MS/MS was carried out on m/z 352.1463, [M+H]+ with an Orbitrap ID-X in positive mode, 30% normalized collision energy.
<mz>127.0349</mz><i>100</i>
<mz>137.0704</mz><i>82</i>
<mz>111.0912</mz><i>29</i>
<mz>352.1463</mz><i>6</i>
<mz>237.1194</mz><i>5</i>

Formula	C17H19F2N3O3
Precursor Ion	C17H20F2N3O3+
Fragments	137.0704 C7H9N2O+; 127.0349 C7H5F2+; 111.0912 C6H11N2+
Smiles	Fc1ccc(CN(CCC(=O)O)C(=O)c2c(C)nn(C)c2C)cc1F
